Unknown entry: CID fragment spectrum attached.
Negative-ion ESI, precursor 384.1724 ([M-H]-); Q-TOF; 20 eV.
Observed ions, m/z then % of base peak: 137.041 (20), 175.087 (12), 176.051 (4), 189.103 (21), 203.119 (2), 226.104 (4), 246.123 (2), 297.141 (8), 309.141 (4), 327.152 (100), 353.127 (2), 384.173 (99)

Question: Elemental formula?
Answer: C21H24FN3O3
Question: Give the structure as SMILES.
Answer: CNC(=O)C(NC(=O)CN1CCOC(c2cccc(F)c2)C1)c1ccccc1
